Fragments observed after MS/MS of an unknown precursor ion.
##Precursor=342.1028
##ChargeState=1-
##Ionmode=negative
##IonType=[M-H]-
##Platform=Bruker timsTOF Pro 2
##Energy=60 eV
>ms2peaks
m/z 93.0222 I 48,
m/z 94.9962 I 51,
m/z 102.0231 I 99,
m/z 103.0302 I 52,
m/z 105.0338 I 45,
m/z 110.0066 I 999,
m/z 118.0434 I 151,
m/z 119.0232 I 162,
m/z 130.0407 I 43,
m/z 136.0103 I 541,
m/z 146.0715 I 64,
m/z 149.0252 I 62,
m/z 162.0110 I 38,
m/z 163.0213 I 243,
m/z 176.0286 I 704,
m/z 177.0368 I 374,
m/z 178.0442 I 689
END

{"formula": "C16H17N5O2S", "groups": "amide, methoxy, aniline nitrogen, pyridine, thiophene, pyrimidine", "smiles": "c1cnc(CNC(=O)c2sc3nc(C)nc(N)c3c2C)cc1OC", "name": "4-amino-N-[(4-methoxypyridin-2-yl)methyl]-2,5-dimethylthieno[2,3-d]pyrimidine-6-carboxamide"}
